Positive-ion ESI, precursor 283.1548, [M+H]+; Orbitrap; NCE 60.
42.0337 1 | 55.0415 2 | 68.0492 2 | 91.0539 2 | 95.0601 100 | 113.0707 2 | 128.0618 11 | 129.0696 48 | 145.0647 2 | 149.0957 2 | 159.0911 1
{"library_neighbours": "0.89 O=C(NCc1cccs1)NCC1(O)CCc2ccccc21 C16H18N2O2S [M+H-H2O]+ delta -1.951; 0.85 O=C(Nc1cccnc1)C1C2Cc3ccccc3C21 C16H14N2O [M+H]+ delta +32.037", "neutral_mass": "282.1481", "formula": "C16H18N4O", "smiles": "Cn1ccc(CNC(=O)N2C3CCC2c2ccccc23)n1"}
